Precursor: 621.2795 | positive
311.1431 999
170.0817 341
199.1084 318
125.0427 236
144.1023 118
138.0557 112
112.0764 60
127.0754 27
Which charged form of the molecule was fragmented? [2M+H]+
Monoisotopic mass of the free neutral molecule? 310.1351
Neutral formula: C15H22N2O3S
Precursor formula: C30H45N4O6S2+
IHD? 6
Annotated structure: O=C(OC)C1CCC(NC(=O)NCc2ccc(CC)s2)C1
Instrument: Bruker timsTOF Pro 2
Energy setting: 20/40/60 eV combined
Collision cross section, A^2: 253.4
